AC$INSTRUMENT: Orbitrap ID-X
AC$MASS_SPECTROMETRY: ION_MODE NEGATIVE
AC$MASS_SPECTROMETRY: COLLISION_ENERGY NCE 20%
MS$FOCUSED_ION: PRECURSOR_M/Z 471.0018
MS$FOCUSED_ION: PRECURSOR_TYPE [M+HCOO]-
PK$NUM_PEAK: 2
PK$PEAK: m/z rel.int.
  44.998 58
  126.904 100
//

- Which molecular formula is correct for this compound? C18H16Cl2N2O2S2
- Which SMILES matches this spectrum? c1ccc(Cl)c(CSC2=NC3CS(=O)(=O)CC3N2c2ccccc2)c1Cl
